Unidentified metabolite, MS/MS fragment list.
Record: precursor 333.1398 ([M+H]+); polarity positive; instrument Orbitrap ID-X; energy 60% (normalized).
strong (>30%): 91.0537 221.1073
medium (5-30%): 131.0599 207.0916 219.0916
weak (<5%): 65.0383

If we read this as [M+H]+, the neutral should be 333.1398 - 1.0073 = 332.1325 Da.
formula_candidates=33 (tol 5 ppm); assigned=C21H17FN2O; error=+0.1 ppm; rdbe=14
Main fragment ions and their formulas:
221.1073 C15H13N2+, loss of C6H5FO
219.0916 C15H11N2+, loss of C6H7FO
207.0916 C14H11N2+, loss of C7H7FO
131.0599 C8H7N2+, loss of C13H11FO
91.0537 C7H7+, loss of C14H11FN2O; benzyl/tropylium
65.0383 C5H5+, loss of C16H13FN2O
Structural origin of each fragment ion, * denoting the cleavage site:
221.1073 *Cc1nc2ccccc2n1Cc1ccccc1
219.0916 *Cc1nc2ccccc2n1Cc1ccccc1
207.0916 *c1nc2ccccc2n1Cc1ccccc1
91.0537 *Cc1ccccc1
Answer: C21H17FN2O, Fc1ccc(OCc2nc3ccccc3n2Cc2ccccc2)cc1
